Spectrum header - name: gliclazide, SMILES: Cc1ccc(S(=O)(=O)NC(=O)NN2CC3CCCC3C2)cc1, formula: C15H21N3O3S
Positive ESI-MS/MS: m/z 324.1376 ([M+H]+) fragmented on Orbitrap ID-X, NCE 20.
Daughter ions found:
strong (>30%): 110.0962 [C7H12N+] 127.1227 [C7H15N2+] 324.1372 [C15H22N3O3S+]
medium (5-30%): 125.1070 [C7H13N2+] 153.1019 [C8H13N2O+] 155.0158 [C7H7O2S+] 168.1129 [C8H14N3O+] 169.1207 [C8H15N3O+]
weak (<5%): 109.0647 119.0601 [C7H7N2+] 172.0425 [C7H10NO2S+]
